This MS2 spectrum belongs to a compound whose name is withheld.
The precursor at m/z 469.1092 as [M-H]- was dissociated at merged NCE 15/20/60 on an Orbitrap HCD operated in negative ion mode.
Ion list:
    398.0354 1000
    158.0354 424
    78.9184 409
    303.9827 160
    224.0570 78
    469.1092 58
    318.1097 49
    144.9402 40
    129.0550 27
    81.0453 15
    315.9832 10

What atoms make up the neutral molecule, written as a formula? C20H23BrN8O
Compound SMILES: O=C(Nc1cccc(Nc2ncc(Br)c(NCCc3cnc[nH]3)n2)c1)N1CCCC1
